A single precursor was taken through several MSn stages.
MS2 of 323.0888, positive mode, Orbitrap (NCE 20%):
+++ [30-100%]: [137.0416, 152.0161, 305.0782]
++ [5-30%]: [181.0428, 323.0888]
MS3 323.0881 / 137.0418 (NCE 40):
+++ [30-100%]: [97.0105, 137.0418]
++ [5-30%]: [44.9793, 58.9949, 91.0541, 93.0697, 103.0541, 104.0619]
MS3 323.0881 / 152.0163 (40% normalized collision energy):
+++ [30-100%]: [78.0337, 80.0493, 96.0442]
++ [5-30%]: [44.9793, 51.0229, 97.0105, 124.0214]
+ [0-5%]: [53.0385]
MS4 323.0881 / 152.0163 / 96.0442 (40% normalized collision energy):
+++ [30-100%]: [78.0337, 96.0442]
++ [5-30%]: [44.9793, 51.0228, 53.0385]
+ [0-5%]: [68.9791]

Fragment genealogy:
C15H19N2O2S2+, minus C7H10N2O2S gives C8H9S+
C15H19N2O2S2+, minus C8H13NOS gives C7H6NOS+, minus C2S gives C5H6NO+
{"adduct": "[M+H]+", "formula": "C15H18N2O2S2", "smiles": "CSc1ncccc1C(=O)NCC(C)(O)Cc1ccsc1", "name": "N-{2-hydroxy-2-[(thiophen-3-yl)methyl]propyl}-2-(methylsulfanyl)pyridine-3-carboxamide"}
